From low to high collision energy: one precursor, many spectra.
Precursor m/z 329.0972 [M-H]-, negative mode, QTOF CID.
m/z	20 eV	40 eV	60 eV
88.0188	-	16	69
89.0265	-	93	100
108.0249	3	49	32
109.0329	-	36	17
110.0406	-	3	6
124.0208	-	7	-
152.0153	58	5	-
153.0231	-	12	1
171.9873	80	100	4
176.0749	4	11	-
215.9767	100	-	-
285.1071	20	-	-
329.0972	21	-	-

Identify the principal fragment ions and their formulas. 285.1071 C13H18FN2O2S-, 215.9767 C7H3FNO4S-, 176.0749 C7H14NO2S-, 171.9873 C6H3FNO2S-, 152.0153 C7H3FNO2-, 108.0249 C6H3FN-, 88.0188 C6H2N-. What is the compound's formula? C14H19FN2O4S. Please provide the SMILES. CN(C1CCCCC1)S(=O)(=O)Nc1ccc(F)c(C(=O)O)c1.
